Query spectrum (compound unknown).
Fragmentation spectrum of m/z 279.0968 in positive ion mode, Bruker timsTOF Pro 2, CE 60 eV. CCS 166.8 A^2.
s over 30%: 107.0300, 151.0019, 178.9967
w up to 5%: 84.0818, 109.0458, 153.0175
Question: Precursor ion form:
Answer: [M+H]+
Question: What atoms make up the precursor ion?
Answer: C14H16FN2OS+
Question: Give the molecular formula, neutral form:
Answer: C14H15FN2OS
Question: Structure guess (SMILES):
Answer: NCC1CCCN1C(=O)c1cc2cc(F)ccc2s1
